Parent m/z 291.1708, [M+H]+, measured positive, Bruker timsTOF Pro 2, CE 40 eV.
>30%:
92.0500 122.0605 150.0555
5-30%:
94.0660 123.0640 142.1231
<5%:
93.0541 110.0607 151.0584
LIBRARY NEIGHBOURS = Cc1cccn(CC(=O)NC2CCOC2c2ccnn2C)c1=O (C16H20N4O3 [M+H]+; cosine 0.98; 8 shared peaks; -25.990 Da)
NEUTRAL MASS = 290.1630
FORMULA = C16H22N2O3
SMILES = c1ccc(C)c(=O)n1CC(=O)N1CCC2(CCCOC2)C1
